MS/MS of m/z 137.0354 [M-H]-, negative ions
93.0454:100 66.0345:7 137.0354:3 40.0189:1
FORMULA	C6H6N2O2
FRAGMENTS	93.0454 C5H5N2-
CLASS	Imidazoles
SMILES	O=C(O)C=Cc1cnc[nH]1
NAME	urocanic acid
REPORTED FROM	Homo sapiens
INSTRUMENT	Orbitrap ID-X
COLLISION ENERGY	NCE 30%
